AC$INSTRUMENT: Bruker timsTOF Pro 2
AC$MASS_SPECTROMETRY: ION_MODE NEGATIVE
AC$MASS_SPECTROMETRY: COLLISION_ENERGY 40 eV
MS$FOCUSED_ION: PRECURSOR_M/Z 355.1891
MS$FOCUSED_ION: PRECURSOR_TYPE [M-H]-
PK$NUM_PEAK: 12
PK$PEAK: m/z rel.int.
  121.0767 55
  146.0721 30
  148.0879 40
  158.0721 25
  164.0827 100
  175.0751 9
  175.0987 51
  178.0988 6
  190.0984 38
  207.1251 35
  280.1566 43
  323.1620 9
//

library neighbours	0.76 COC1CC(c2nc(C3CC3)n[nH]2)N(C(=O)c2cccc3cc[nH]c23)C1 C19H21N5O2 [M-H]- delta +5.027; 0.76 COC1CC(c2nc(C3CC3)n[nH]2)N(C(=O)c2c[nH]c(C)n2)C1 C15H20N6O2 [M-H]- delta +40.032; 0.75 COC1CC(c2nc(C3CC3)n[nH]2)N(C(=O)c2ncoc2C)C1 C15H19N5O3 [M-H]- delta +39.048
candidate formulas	C18H24N6O2 (+0.8 ppm), C12H30Cl2N8 (-1.9 ppm), C15H28ClF3N4 (+2.6 ppm), C20H33ClOS (+6.5 ppm), C19H33O2PS (+7.0 ppm); 49 CHNOPSFCl formulas within 10 ppm
formula	C18H24N6O2
rdbe	10
groups	amide; methoxy; pyrrolidine; pyrazole
smiles	COC1CC(c2nc(C3CC3)n[nH]2)N(C(=O)c2[nH]nc3c2CCCC3)C1
